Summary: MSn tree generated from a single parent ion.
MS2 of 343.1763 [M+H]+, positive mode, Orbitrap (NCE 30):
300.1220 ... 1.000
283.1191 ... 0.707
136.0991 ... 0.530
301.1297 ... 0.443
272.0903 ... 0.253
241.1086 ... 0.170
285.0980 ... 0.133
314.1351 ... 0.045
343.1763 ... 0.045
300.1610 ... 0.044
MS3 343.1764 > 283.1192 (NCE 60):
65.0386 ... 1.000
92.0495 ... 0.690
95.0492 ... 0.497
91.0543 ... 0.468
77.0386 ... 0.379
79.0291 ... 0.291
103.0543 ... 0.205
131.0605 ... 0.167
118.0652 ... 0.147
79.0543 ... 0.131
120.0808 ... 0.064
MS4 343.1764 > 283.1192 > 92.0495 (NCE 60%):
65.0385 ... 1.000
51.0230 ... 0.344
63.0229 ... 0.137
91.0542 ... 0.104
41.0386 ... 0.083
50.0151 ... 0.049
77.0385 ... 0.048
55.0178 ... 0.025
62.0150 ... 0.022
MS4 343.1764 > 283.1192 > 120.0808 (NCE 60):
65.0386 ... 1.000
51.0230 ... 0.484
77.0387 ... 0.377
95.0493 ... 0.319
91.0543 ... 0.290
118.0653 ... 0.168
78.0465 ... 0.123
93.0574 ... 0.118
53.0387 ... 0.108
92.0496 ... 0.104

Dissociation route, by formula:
C18H23N4O3+ -(C3H8O)-> C15H15N4O2+ -(C9H9N3O2)-> C6H6N+
C18H23N4O3+ -(C3H8O)-> C15H15N4O2+ -(C7H5N3O2)-> C8H10N+
{"formula": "C18H22N4O3", "smiles": "CCN(c1ccc(NC(=O)c2cnc(C(=O)OC)cn2)cc1)C(C)C"}
